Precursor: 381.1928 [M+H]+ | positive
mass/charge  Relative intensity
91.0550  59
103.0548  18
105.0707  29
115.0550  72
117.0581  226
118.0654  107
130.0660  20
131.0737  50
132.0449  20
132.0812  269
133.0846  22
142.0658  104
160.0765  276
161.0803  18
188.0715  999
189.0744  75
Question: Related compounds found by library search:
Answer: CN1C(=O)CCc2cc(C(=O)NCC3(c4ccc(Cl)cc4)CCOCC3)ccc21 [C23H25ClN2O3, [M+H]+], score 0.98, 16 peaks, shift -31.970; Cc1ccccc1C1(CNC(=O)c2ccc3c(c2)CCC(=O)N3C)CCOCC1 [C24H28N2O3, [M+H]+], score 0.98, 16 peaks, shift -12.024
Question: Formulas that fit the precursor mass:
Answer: C21H24N4O3 (+1.8 ppm), C19H26F2N4S (+2.4 ppm), C19H29N2O4P (-2.6 ppm), C21H27ClF2N2 (+6.4 ppm), C18H25F5N2O (-8.4 ppm); 68 CHNOPSFCl formulas within 10 ppm
Question: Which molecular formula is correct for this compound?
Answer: C21H24N4O3
Question: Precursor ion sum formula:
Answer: C21H25N4O3+
Question: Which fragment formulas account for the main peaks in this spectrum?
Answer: 188.0715 C11H10NO2+, 160.0765 C10H10NO+, 142.0658 C10H8N+, 132.0812 C9H10N+, 117.0581 C8H7N+
Question: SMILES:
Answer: N(Cc1cccc(N2CCOCC2)n1)C(=O)c1ccc2c(c1)CCC(=O)N2C
Question: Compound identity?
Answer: 1-methyl-N-{[6-(morpholin-4-yl)pyridin-2-yl]methyl}-2-oxo-1,2,3,4-tetrahydroquinoline-6-carboxamide
Question: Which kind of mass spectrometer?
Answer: Bruker timsTOF Pro 2
Question: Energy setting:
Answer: 60 eV
Question: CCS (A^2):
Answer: 199.1
